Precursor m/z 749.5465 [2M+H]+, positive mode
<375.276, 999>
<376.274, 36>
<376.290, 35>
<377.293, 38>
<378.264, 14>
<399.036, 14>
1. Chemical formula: C21H34N4O2
2. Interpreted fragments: 375.276 C21H35N4O2+
3. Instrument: Bruker timsTOF Pro 2
4. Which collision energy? 20 eV
5. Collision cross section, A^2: 293.2
